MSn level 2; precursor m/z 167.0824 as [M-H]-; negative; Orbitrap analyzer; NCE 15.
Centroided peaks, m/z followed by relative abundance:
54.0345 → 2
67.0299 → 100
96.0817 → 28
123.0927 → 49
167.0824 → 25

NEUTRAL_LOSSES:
CO2 (carbon dioxide) to 123.0927
From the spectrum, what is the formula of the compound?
C8H12N2O2
Putative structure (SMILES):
CC(C)Cn1nccc1C(=O)O
What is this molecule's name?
1-ISOBUTYL-1H-PYRAZOLE-5-CARBOXYLIC ACID
